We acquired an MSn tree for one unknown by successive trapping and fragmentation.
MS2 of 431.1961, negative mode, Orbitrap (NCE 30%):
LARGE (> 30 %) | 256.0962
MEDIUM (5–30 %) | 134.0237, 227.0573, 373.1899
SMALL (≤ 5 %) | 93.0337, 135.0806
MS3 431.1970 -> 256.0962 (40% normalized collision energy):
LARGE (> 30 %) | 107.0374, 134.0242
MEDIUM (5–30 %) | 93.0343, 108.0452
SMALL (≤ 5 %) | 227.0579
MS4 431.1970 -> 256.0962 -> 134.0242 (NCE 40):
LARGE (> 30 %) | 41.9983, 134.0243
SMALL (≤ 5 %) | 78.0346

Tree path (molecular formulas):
C26H27N2O4- -(C11H13NO)-> C15H14NO3- -(C8H10O)-> C7H4NO2-
Adduct: [M-H]-
Formula: C26H28N2O4
Smiles: CCOc1ccccc1NC(=O)c1ccc(OCC(=O)Nc2ccccc2C(C)C)cc1
